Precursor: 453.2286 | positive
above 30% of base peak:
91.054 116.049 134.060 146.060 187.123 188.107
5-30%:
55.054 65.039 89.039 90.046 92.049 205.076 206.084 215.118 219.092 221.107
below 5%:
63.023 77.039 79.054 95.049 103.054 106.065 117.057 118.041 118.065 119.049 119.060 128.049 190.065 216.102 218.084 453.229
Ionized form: [M+H]+
Formulas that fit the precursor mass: C28H28N4O2 (+0.2 ppm), C19H37ClN4O4S (-2.4 ppm), C17H31ClF2N8O2 (-2.9 ppm); 77 CHNOPSFCl formulas within 5 ppm
Formula: C28H28N4O2
Any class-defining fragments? 91.054 = benzyl/tropylium
Canonical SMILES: C(Cc1ccccc1)(NC(=O)C(C(C)C)N1Cc2ccccc2C1=O)c1nc2ccccc2[nH]1
Instrument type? Orbitrap ID-X, MSn scans merged into one pseudo-MS2
CE: NCE 20/30/40/60 merged
